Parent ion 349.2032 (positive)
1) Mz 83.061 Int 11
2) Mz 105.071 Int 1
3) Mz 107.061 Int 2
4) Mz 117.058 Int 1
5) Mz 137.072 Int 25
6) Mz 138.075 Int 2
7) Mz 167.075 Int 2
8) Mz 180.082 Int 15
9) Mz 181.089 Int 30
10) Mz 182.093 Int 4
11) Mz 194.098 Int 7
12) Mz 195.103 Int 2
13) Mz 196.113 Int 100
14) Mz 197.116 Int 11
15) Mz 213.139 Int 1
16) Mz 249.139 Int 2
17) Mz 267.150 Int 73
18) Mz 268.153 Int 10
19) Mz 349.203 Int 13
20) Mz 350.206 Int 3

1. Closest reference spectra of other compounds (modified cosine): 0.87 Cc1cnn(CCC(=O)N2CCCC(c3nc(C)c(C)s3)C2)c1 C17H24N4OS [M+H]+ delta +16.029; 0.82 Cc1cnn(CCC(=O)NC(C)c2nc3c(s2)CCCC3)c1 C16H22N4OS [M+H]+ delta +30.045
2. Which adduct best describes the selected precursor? [M+H]+
3. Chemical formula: C21H24N4O
4. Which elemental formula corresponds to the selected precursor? C21H25N4O+
5. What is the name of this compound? 3-(4-methyl-1H-pyrazol-1-yl)-N-[2-(4-methylphenyl)-1-(pyridin-2-yl)ethyl]propanamide
6. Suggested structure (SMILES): Cc1ccc(CC(NC(=O)CCn2cc(C)cn2)c2ccccn2)cc1
7. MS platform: Bruker timsTOF Pro 2
8. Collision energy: stepped 20/40/60 eV
9. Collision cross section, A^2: 178.2
